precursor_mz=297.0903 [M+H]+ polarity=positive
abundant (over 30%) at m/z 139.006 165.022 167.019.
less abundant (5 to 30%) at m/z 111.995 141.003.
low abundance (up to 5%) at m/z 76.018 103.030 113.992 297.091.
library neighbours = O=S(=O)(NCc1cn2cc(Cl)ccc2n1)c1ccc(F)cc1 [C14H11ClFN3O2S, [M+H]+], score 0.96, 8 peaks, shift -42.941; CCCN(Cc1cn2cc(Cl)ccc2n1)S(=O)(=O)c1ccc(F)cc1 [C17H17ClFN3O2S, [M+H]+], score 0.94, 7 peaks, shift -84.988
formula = C16H13ClN4
fragments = 165.022 C8H6ClN2+
rdbe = 12
groups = secondary amine, nitrile, benzene ring, pyridine, imidazole, aryl chloride
smiles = C(NCc1cn2cc(Cl)ccc2n1)c1ccc(C#N)cc1
instrument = Bruker timsTOF Pro 2
collision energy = stepped 20/40/60 eV
ccs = 162.9
